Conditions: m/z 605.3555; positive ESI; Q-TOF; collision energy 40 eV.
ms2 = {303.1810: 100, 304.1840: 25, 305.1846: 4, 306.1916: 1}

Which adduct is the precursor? [2M+H]+
What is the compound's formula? C16H22N4O2
Main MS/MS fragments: 303.1810 C16H23N4O2+
